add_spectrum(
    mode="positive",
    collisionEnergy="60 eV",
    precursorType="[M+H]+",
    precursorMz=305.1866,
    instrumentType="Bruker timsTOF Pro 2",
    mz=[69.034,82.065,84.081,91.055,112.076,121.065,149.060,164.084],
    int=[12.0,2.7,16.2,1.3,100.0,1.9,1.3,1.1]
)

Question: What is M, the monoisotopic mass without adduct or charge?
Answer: 304.1787
Question: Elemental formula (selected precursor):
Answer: C17H25N2O3+
Question: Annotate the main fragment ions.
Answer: 112.076 C6H10NO+; 84.081 C5H10N+; 69.034 C4H5O+
Question: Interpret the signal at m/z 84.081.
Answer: C5H10N+
Question: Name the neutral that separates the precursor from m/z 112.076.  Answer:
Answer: C11H15NO2
Question: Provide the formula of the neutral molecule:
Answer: C17H24N2O3
Question: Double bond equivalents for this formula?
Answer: 7
Question: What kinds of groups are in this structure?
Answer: lactam; methoxy; tertiary amine; benzene ring
Question: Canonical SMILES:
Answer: COc1cc2c(cc1OC)CN(CCN1CCCC1=O)CC2
